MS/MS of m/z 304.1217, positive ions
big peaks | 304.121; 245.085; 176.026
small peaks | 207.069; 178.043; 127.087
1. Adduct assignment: [M+H]+
2. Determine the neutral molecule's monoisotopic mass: 303.1138
3. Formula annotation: C16H18ClN3O
4. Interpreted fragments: 245.085 C14H14ClN2+, 176.026 C10H7ClN+
5. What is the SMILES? CNC(=O)C1CCCN1Cc1ccc(Cl)c2cccnc12
6. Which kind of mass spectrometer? Bruker timsTOF Pro 2
7. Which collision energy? 20 eV
8. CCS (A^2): 165.6
